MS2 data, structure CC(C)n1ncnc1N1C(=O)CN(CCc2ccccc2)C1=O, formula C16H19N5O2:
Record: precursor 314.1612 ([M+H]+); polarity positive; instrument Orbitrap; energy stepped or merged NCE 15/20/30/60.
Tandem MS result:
- 79.054 6
- 103.054 4
- 105.069 97
- 111.030 63
- 117.069 3
- 134.096 19
- 197.092 3
- 272.115 100
- 314.162 31
